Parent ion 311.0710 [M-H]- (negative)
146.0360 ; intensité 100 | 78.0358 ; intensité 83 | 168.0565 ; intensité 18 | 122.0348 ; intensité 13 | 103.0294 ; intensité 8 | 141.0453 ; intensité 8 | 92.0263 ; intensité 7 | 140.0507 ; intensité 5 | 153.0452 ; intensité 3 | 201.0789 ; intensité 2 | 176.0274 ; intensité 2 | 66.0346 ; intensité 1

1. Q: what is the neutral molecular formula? C16H13ClN4O
2. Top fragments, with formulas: 168.0565 C10H6N3-; 141.0453 C9H5N2-; 140.0507 C10H6N-; 122.0348 C5H4N3O-; 103.0294 C6H3N2-; 78.0358 C5H4N-
3. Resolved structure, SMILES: Cc1cn(-c2ccccc2Cl)nc1NC(=O)c1cccnc1
4. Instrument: Bruker timsTOF Pro 2
5. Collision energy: 60 eV
6. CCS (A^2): 177.7
